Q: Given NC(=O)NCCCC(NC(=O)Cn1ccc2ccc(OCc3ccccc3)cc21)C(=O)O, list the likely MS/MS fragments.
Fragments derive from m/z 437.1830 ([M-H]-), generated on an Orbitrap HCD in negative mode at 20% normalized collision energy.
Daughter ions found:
131.081 11 C5H11N2O2-
174.087 20 C6H12N3O3-
346.126 7 C16H18N4O5-
394.176 100 C22H24N3O4-
437.182 25 C23H25N4O5-
